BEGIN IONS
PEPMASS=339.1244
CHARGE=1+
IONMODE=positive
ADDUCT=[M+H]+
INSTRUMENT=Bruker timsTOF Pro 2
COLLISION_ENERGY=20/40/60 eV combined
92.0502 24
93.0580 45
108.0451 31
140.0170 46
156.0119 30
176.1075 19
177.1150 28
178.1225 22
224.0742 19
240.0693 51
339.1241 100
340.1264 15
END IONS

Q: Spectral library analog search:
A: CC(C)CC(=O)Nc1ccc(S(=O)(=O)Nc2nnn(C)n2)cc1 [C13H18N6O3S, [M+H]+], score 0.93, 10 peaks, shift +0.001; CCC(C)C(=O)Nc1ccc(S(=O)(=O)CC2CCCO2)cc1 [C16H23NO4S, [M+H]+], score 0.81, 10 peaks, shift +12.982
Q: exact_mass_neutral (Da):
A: 338.1161
Q: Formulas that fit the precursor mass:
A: C21H14N4O (+1.1 ppm), C13H18N6O3S (+3.0 ppm), C12H22N2O7S (+7.0 ppm), C21H19FOS (+9.0 ppm), C14H27O3PS2 (+9.5 ppm); 76 CHNOPSFCl formulas within 10 ppm
Q: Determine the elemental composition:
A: C13H18N6O3S
Q: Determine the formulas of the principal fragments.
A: 240.0693 C11H14NO3S+, 140.0170 C6H6NOS+, 93.0580 C6H7N+
Q: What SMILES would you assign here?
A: CCC(C)C(=O)Nc1ccc(S(=O)(=O)Nc2nnn(C)n2)cc1
